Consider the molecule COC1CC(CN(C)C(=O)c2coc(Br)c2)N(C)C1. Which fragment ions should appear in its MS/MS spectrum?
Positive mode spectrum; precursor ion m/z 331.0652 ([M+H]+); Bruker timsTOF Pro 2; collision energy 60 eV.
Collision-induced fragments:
**low abundance (up to 5%)** 77.0391, 100.0756
**less abundant (5 to 30%)** 68.0499, 79.0538, 80.0501, 81.0578, 82.0656, 84.0811, 128.1078
**abundant (over 30%)** 94.0657, 96.0815, 116.9338, 144.9287, 172.9238
CCS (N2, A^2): 165.7
